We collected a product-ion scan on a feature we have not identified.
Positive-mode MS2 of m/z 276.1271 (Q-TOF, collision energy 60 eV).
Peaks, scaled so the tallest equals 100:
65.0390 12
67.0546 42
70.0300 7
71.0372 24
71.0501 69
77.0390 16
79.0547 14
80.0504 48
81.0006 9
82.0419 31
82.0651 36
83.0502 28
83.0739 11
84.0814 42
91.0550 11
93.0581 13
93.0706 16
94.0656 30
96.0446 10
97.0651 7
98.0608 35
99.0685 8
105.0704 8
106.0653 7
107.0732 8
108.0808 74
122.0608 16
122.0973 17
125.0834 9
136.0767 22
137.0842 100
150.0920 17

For [M+H]+ the neutral molecule weighs 276.1271 - 1.0073 = 275.1198.
10 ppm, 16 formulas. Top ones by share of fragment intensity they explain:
C11H19FN3O2P -0.2 ppm, 100%
C10H15F2N5O2 +1.6 ppm, 100%
C12H21NO4S +2.5 ppm, 100%
C13H14FN5O +5.8 ppm, 100%
Explained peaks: C12H21NO4S ties C10H15F2N5O2. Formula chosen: C12H21NO4S (+2.5 ppm, RDBE 3).
Consistent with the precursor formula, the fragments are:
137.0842 C8H11NO+, loss of C4H11O3S
108.0808 C7H10N+, loss of C5H12O4S
84.0814 C5H10N+, loss of C7H12O4S
82.0651 C5H8N+, loss of C7H14O4S
80.0504 C5H6N+, loss of C7H16O4S
71.0501 C4H7O+, loss of C8H15NO3S
67.0546 C5H7+, loss of C7H15NO4S
These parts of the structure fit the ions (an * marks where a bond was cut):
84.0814 *NC1CCCC1*
82.0651 *NC1CCCC1*
80.0504 *NC1CCCC1*
71.0501 *CCC(*)OC
Pretty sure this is COC1CCCC1NC(=O)C1(S(C)(=O)=O)CCC1 - formula checks out as C12H21NO4S.
